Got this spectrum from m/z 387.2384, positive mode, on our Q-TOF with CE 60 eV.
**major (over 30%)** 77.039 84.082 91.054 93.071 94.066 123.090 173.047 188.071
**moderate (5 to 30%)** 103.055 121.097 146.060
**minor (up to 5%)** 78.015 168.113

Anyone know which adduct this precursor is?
[M+H]+
So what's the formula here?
C21H30N4O3
Structure, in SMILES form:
Cc1noc(C2CCN(C(=O)NCc3cccc(COC(C)(C)C)c3)CC2)n1
